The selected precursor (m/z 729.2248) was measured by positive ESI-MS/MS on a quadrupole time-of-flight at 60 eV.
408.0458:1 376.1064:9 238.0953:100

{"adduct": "[2M+Na]+", "formula": "C19H16FN3O3", "fragments": "238.0953 C12H13N3NaO+", "smiles": "Cc1nnc(C2Cc3ccccc3CN2C(=O)c2c(O)cccc2F)o1", "name": "3-fluoro-2-[3-(5-methyl-1,3,4-oxadiazol-2-yl)-1,2,3,4-tetrahydroisoquinoline-2-carbonyl]phenol"}
